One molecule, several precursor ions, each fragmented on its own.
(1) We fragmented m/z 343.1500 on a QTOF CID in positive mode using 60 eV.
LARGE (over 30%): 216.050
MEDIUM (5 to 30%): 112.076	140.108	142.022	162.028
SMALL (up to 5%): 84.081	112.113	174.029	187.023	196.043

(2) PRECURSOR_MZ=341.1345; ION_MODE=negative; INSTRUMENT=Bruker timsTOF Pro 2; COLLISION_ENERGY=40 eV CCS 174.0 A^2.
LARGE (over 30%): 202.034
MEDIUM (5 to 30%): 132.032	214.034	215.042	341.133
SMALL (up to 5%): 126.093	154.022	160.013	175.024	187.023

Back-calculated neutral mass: 342.1427 from 343.1500 as [M+H]+, 342.1418 from 341.1345 as [M-H]-.
FORMULA: C14H17F3N6O
FRAGMENTS: from the [M+H]+ precursor, 216.050 C7H5F3N5+, 196.043 C7H4F2N5+, 187.023 C6H2F3N4+, 140.108 C8H14NO+, 112.076 C6H10NO+
NAME: 1-(piperidin-1-yl)-3-{[5-(trifluoromethyl)-[1,2,4]triazolo[1,5-a]pyrimidin-7-yl]amino}propan-1-one
SMILES: O=C(CCNc1cc(C(F)(F)F)nc2ncnn12)N1CCCCC1
